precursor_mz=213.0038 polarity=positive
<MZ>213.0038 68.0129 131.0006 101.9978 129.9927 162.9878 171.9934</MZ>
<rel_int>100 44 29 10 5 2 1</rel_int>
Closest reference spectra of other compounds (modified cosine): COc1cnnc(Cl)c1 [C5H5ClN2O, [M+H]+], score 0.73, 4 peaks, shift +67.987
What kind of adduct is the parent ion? [M+H]+
What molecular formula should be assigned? C6H4ClF3N2O
Label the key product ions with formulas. 131.0006 C4H4ClN2O+; 129.9927 C4H3ClN2O+; 101.9978 C3H3ClN2+
Best-matching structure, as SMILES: FC(F)(F)COc1cnnc(Cl)c1
Which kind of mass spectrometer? Orbitrap ID-X
CE: stepped or merged NCE 20/45/60
